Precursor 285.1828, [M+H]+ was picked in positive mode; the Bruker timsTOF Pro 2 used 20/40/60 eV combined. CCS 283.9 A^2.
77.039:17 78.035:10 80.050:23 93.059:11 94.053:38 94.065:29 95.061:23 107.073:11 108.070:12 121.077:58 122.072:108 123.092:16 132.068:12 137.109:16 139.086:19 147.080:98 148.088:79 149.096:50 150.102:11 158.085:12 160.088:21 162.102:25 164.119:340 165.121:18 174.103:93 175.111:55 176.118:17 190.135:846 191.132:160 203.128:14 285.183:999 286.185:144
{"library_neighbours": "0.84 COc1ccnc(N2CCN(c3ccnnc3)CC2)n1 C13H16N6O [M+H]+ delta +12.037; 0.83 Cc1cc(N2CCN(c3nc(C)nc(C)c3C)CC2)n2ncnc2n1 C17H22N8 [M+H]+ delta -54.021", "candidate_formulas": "C15H20N6 (+2.0 ppm), C14H25ClN4 (-4.4 ppm), C10H26FN4O2P (-7.8 ppm), C9H25ClN6O2 (+9.8 ppm), C12H24N6S (-9.8 ppm); 14 CHNOPSFCl formulas within 10 ppm", "formula": "C15H20N6", "fragments": "190.135 C11H16N3+, 175.111 C10H13N3+, 174.103 C10H12N3+, 164.119 C9H14N3+, 148.088 C8H10N3+, 147.080 C8H9N3+, 122.072 C6H8N3+, 121.077 C7H9N2+", "smiles": "n1cc(N2CCN(c3nc(C)cc(CC)n3)CC2)ccn1"}
